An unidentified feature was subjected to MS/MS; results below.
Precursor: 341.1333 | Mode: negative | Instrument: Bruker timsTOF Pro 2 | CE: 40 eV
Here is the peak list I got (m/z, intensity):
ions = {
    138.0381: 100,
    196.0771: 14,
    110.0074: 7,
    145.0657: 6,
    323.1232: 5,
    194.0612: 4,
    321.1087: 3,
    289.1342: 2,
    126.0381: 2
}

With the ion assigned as [M-H]-, the free molecule has mass 341.1333 + 1.0073 = 342.1406.
Of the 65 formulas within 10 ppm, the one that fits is C19H22N2O2S (+1.1 ppm, RDBE 10).
Given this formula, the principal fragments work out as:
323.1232 C19H19N2OS-, loss of water (H2O)
145.0657 C10H9O-, loss of C9H12N2OS
138.0381 C7H8NS-, loss of C12H13NO2
110.0074 C5H4NS-, loss of C14H17NO2
Assign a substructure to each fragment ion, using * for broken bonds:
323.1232 *C1(C(=O)NCc2nc3c(s2)CCCC3)CCc2ccccc2C1
145.0657 *C1(O)CCc2ccccc2C1
138.0381 *c1nc2c(s1)CCCC2
The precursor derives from 2-hydroxy-N-[(4,5,6,7-tetrahydro-1,3-benzothiazol-2-yl)methyl]-1,2,3,4-tetrahydronaphthalene-2-carboxamide (C19H22N2O2S), SMILES O=C(NCc1nc2c(s1)CCCC2)C1(O)CCc2ccccc2C1.
